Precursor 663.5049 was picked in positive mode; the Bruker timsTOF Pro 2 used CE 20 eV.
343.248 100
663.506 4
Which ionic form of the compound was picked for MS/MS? [2M+Na]+. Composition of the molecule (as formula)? C18H32N4O. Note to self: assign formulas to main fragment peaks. 343.248 C18H32N4NaO+.
